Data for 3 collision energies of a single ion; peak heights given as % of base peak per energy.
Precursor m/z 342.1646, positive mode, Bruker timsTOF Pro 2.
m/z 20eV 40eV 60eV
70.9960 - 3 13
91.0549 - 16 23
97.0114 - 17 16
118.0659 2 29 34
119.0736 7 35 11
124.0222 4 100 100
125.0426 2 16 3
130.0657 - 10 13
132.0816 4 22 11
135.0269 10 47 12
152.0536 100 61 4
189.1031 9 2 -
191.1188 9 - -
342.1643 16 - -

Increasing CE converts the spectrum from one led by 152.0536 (C8H10NS+) to one led by 124.0222 (C6H6NS+).
ADDUCT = [M+H]+
FORMULA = C19H23N3OS
SMILES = CNC(=O)C1Cc2ccccc2CN1Cc1cnc(C2CCC2)s1
